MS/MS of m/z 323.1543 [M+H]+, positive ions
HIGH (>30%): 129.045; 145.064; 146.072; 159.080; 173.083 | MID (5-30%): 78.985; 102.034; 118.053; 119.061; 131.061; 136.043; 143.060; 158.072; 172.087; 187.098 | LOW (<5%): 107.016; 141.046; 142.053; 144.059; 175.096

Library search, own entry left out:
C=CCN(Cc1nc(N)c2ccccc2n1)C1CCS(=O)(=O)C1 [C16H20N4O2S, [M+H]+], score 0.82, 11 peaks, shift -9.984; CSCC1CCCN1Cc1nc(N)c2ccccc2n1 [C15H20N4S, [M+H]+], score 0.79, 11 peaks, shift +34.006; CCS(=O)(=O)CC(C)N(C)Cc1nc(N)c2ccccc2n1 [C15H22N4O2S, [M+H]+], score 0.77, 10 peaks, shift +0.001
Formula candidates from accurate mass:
C15H22N4O2S (+2.1 ppm), C14H24ClF5 (-5.1 ppm), C17H23ClN2O2 (+6.9 ppm), C12H18N8O3 (-9.8 ppm); 39 CHNOPSFCl formulas within 10 ppm
Molecular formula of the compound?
C15H22N4O2S
Fragment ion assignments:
173.083 C9H9N4+, 146.072 C8H8N3+, 129.045 C8H5N2+
Proposed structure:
CC(C)N(CCS(C)(=O)=O)Cc1nc(N)c2ccccc2n1
What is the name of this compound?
2-{[(2-methanesulfonylethyl)(propan-2-yl)amino]methyl}quinazolin-4-amine
Instrument:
Bruker timsTOF Pro 2
Energy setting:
60 eV
Collision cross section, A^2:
171.1
